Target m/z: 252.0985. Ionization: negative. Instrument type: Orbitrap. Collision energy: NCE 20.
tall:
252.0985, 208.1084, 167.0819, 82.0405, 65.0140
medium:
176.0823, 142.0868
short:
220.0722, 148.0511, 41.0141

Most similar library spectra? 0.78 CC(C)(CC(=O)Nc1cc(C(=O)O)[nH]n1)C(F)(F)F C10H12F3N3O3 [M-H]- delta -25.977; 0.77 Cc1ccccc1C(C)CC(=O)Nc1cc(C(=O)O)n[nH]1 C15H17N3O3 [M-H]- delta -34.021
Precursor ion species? [M-H]-
exact_mass_neutral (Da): 253.1063
Empirical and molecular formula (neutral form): C11H15N3O4
Exam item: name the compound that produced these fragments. 5-[2-(1-methoxycyclobutyl)acetamido]-1H-pyrazole-3-carboxylic acid
Structure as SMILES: COC1(CC(=O)Nc2cc(C(=O)O)[nH]n2)CCC1
